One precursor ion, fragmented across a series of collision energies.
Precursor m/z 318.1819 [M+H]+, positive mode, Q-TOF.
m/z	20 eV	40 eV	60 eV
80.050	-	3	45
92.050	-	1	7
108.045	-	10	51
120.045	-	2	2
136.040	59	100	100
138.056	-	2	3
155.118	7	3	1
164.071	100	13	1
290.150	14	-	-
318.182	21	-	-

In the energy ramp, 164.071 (C9H10NO2+) starts as the base peak and 136.040 (C7H6NO2+) ends as it.
What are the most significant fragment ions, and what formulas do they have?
290.150 C15H20N3O3+, 164.071 C9H10NO2+, 136.040 C7H6NO2+, 108.045 C6H6NO+, 80.050 C5H6N+
What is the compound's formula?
C17H23N3O3
In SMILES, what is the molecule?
CCOc1nc(C)ccc1C(=O)N1CCCC2C(=O)N(C)CC21
